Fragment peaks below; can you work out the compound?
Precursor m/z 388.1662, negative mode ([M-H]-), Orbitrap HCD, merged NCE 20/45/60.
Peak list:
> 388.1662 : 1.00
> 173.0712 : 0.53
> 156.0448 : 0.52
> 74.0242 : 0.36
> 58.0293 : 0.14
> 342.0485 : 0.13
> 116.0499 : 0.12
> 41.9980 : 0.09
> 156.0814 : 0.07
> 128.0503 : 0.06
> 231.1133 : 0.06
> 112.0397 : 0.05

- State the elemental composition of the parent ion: C23H22N3O3-
- Identify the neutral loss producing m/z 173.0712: C13H13NO2
- Characteristic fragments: 41.9980 = cyanate
- From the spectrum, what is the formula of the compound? C23H23N3O3
- Tentative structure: O=C1COCC(CC2CN(C(=O)Cn3ccc4ccccc43)c3ccccc32)N1
